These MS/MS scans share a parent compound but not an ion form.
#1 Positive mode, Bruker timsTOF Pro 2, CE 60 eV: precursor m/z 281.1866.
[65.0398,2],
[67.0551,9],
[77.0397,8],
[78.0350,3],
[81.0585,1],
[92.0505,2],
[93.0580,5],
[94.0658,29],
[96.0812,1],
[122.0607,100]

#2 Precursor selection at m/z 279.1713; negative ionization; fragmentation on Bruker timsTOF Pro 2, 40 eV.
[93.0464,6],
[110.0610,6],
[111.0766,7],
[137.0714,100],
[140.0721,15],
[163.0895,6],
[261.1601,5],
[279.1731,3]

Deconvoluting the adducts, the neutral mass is 280.1793 from 281.1866 as [M+H]+; 280.1786 from 279.1713 as [M-H]-.
Question: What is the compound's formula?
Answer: C15H24N2O3
Question: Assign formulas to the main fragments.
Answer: from the [M-H]- precursor, 163.0895 C9H11N2O-; 140.0721 C7H10NO2-; 137.0714 C7H9N2O-; 110.0610 C6H8NO-; 93.0464 C5H5N2-
Question: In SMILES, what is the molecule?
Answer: Cc1ccc(C(=O)NC(CCO)C2CCOCC2)n1C
